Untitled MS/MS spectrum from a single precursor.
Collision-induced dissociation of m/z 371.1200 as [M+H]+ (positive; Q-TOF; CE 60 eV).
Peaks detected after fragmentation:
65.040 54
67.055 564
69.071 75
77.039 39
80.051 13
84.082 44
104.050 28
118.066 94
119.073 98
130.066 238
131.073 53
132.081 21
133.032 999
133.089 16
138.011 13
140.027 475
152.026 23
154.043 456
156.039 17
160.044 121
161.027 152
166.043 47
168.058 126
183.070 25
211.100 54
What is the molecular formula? C17H23ClN2O3S. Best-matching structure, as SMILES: N1(C(=O)C2CCS(=O)(=O)CC2)CCCN(c2ccccc2Cl)CC1.
